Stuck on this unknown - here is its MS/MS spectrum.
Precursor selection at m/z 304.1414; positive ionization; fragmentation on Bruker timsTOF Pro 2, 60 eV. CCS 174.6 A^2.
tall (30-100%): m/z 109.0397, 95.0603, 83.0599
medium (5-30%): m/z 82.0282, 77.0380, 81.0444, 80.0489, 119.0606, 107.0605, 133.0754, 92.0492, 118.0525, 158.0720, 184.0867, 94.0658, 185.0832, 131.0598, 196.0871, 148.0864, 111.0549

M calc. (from [M+H]+): 304.1414 - 1.0073 = 303.1341 Da
Taking C14H17N5O3 from the 29 candidates at 10 ppm (+3.2 ppm error, RDBE 9).
Explaining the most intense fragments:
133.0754 C8H9N2+, loss of C6H9N3O3
119.0606 C7H7N2+, loss of C7H11N3O3
109.0397 C5H5N2O+, loss of C9H13N3O2
107.0605 C6H7N2+, loss of C8H11N3O3
95.0603 C5H7N2+, loss of C9H11N3O3
83.0599 C4H7N2+, loss of C10H11N3O3
82.0282 C4H4NO+, loss of C10H14N4O2
81.0444 C4H5N2+, loss of C10H13N3O3
80.0489 C5H6N+, loss of C9H12N4O3
Annotated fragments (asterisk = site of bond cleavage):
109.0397 *c1ccnc(OC)n1
95.0603 *C(*)c1ccnn1C
83.0599 *c1ccnn1C
82.0282 *NC1CCOC1*
Confirmed: O(C)c1nccc(C(=O)NC2CCOC2c2ccnn2C)n1 (C14H17N5O3).
